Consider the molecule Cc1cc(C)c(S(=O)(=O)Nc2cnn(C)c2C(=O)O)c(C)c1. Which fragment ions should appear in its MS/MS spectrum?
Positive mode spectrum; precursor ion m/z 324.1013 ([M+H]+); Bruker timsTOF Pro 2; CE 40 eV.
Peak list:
30-100%: 91.055,96.056 [C4H6N3+],105.070 [C8H9+],119.086 [C9H11+],139.058 [C8H11S+] | 5-30%: 97.064,106.079 [C8H10+],117.069 [C9H9+],123.044,131.089,160.112,167.052 [C9H11OS+] | 0-5%: 77.040 [C6H5+],103.055 [C8H7+],104.062 [C8H8+],158.097,160.098,174.110,184.103,280.112 [C13H18N3O2S+]
